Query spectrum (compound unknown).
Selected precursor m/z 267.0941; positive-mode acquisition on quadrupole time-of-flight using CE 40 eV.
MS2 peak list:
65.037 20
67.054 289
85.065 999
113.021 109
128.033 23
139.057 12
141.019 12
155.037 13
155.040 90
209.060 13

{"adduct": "[M+H]+", "formula": "C13H12F2N2O2", "smiles": "Fc1ccc(-c2noc(C3CCCCO3)n2)cc1F"}
